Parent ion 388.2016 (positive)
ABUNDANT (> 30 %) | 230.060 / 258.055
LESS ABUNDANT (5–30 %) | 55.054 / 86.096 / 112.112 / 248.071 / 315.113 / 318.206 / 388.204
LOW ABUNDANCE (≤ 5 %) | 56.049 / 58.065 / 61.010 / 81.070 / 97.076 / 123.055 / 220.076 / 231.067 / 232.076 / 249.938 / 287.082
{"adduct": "[M+H]+", "neutral_mass": "387.1947", "formula": "C24H25N3O2", "neutral_losses": "C4H11N (diethylamine) to 315.113", "smiles": "CCN(CC)CCCNC(=O)c1cnc2c3c(cccc13)-c1ccccc1C2=O", "instrument": "Orbitrap ID-X", "collision_energy": "merged NCE 20/45/60"}
